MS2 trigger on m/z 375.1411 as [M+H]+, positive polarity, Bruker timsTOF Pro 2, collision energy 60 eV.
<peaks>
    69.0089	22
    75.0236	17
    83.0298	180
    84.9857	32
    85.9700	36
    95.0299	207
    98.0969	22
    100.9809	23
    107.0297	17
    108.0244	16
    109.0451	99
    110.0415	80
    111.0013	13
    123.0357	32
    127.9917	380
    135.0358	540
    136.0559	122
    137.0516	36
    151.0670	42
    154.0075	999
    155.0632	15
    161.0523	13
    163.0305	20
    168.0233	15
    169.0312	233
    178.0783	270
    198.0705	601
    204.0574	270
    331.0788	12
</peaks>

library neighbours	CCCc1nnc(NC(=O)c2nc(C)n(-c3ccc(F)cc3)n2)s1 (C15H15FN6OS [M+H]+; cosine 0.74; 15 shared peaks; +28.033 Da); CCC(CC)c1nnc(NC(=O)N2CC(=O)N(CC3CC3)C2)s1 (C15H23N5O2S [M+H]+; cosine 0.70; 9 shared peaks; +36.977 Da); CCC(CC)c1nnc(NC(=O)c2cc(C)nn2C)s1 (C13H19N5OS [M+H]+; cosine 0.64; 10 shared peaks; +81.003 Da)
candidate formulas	C19H22F4OS (+2.9 ppm), C17H19FN6OS (+3.5 ppm), C16H29ClF2OS2 (+5.8 ppm), C16H27ClN4S2 (-7.3 ppm), C11H21ClF6N4O (+8.1 ppm); 115 CHNOPSFCl formulas within 10 ppm
formula	C17H19FN6OS
fragments	204.0574 C10H7FN3O+, 198.0705 C8H12N3OS+, 178.0783 C9H9FN3+, 127.9917 C3H2N3OS+, 95.0299 C6H4F+
name	1-(4-fluorophenyl)-5-methyl-N-[5-(pentan-3-yl)-1,3,4-thiadiazol-2-yl]-1H-1,2,4-triazole-3-carboxamide
smiles	CCC(CC)c1nnc(NC(=O)c2nc(C)n(-c3ccc(F)cc3)n2)s1
